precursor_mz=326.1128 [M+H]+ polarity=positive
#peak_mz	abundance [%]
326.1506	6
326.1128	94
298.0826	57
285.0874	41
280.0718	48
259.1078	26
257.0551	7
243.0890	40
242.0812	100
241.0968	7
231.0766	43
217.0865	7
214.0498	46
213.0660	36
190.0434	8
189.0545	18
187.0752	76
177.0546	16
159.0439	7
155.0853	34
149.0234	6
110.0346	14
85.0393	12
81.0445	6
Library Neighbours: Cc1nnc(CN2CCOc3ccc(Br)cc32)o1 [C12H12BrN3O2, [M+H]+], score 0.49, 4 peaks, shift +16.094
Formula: C17H15N3O4
Fragments: 298.0826 C15H12N3O4+, 280.0718 C15H10N3O3+, 242.0812 C14H12NO3+, 214.0498 C12H8NO3+, 187.0752 C12H11O2+
Smiles: C(C)OC(=O)c1ccc(-c2ccc(C=NNC(=O)CC#N)o2)cc1
Instrument: Orbitrap ID-X
Collision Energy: NCE 30
